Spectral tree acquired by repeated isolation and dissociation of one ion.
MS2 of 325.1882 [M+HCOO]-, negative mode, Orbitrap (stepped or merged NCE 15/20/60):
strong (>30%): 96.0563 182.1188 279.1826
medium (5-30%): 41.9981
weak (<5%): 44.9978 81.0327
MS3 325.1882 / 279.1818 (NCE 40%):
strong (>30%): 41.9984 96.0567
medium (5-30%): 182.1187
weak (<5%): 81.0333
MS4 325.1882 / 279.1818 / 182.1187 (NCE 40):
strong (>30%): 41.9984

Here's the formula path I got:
C15H25N4O4-, minus CH2O2 gives C14H23N4O2-, minus C4H7N3 gives C10H16NO2-
Formula: C14H24N4O2
Smiles: Cn1nccc1NC(=O)NC(C)(CO)C1CCCCC1
